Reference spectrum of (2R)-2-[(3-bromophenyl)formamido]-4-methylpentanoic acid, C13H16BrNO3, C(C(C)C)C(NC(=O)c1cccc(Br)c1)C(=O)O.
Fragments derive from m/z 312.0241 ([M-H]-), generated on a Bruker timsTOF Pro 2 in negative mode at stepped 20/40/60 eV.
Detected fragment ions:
78.919 999 Br-
154.950 27 C6H4Br-
188.108 102 C12H14NO-
268.034 403 C12H15BrNO-
312.024 552 C13H15BrNO3-
